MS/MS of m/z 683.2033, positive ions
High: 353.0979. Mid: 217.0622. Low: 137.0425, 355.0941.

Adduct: [2M+Na]+
Formula: C14H22N2O3S2
Groups: amide, sulfonamide, thiophene
Smiles: O=S(=O)(CC(=O)N(Cc1cc2c(s1)CCC2)C(C)C)NC
Instrument: Bruker timsTOF Pro 2
Collision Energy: 20/40/60 eV combined
Ccs: 255.7
